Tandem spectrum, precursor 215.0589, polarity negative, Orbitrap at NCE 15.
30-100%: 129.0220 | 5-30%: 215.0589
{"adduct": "[M-H]-", "formula": "C9H13ClN2O2", "smiles": "Cc1nn(CC(C)C(=O)O)c(C)c1Cl"}
